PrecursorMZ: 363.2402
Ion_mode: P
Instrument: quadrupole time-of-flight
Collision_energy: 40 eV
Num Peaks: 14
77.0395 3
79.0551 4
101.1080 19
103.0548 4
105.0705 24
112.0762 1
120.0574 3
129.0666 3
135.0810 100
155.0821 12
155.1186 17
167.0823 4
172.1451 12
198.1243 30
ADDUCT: [M+H]+
NEUTRAL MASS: 362.2318
FRAGMENTS: 198.1243 C9H16N3O2+; 135.0810 C9H11O+; 105.0705 C8H9+
FORMULA: C19H30N4O3
RDBE: 7
SMILES: COc1ccccc1C(C)N(C)C(=O)NCCC(=O)N1CCN(C)CC1
